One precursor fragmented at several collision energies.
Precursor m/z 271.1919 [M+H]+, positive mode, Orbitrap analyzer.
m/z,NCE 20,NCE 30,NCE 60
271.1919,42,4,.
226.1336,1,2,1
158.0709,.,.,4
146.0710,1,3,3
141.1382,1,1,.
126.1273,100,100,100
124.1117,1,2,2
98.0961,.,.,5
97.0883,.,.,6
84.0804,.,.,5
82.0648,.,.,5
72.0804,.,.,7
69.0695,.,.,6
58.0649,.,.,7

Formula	C16H22N4
Smiles	CCN1CCC(CNc2ncnc3ccccc23)CC1
